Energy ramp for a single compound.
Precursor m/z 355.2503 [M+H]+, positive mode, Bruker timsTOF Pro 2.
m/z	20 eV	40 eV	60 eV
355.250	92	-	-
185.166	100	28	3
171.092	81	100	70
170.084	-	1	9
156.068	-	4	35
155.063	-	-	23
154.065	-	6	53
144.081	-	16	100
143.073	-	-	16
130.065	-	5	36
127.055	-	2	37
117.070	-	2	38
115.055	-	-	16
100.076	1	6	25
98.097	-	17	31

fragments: 185.166 C10H21N2O+; 171.092 C11H11N2+; 156.068 C10H8N2+; 155.063 C10H7N2+; 154.065 C11H8N+; 100.076 C5H10NO+; 98.097 C6H12N+
formula: C21H30N4O
smiles: Cc1cccc(-c2[nH]ncc2CN2CCCC(CN3CCOCC3)C2)c1
name: 4-{[(3S)-1-{[5-(3-methylphenyl)-1H-pyrazol-4-yl]methyl}piperidin-3-yl]methyl}morpholine
